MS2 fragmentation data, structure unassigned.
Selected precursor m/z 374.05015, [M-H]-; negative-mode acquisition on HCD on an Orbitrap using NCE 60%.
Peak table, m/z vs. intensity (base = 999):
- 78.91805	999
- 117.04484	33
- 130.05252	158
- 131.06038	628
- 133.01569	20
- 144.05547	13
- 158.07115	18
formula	C17H18BrN3O2
smiles	COc1cc(Br)cc(CNCc2nc3ccccc3[nH]2)c1OC
